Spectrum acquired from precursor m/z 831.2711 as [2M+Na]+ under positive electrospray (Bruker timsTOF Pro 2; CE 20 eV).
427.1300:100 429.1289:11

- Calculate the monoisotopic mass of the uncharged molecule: 404.1406
- So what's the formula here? C20H24N2O5S
- What's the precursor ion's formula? C40H48N4NaO10S2+
- What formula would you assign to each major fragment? 427.1300 C20H24N2NaO5S+
